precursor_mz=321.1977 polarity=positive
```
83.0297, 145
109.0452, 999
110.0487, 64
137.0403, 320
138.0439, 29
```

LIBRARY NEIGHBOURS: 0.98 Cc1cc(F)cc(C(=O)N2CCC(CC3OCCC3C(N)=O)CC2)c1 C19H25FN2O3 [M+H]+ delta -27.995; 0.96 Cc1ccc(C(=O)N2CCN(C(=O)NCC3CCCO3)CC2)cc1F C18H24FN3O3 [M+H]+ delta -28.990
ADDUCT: [M+H]+
FORMULA: C18H25FN2O2
PRECURSOR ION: C18H26FN2O2+
DIAGNOSTIC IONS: 109.0452 = fluorobenzyl
RDBE: 7
SMILES: Cc1c(F)cccc1C(=O)N1CCC(C2CC(N)CCO2)CC1
INSTRUMENT: Bruker timsTOF Pro 2
COLLISION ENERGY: 60 eV
CCS: 179.2
